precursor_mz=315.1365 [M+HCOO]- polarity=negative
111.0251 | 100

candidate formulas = C13H19FN2O3 (+1.2 ppm), C11H16F2N6 (-8.0 ppm), C11H19ClN6 (+8.6 ppm); 20 CHNOPSFCl formulas within 10 ppm
formula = C13H19FN2O3
fragments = 111.0251 C6H4FO-
smiles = CC(O)CNC(=O)NC(C)COc1ccc(F)cc1
instrument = Bruker timsTOF Pro 2
collision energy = 40 eV
ccs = 175.6
